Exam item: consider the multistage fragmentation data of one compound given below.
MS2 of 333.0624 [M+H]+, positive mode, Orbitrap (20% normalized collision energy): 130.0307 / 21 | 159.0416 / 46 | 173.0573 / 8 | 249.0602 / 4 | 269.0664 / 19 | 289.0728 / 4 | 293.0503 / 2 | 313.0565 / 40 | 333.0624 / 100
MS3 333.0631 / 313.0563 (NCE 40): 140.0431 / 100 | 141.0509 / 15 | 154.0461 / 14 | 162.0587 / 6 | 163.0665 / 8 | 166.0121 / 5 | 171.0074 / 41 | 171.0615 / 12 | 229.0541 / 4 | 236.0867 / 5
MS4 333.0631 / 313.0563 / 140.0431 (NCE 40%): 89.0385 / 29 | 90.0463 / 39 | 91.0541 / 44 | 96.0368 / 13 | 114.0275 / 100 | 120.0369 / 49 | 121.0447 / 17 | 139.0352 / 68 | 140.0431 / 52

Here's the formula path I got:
C12H12F3N4O2S+, minus FH gives C12H11F2N4O2S+, minus C4H5N4O2S gives C8H6F2+
Formula: C12H11F3N4O2S
Name: methyl 5-{[3-(trifluoromethyl)benzyl]sulfanyl}-4H-1,2,4-triazol-3-ylcarbamate
Smiles: COC(=O)Nc1nc(SCc2cccc(C(F)(F)F)c2)n[nH]1
